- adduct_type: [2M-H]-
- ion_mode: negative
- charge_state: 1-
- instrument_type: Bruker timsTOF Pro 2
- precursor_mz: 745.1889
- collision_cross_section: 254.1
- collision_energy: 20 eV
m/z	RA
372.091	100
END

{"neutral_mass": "373.0984", "formula": "C19H19NO5S", "fragments": "372.091 C19H18NO5S-"}
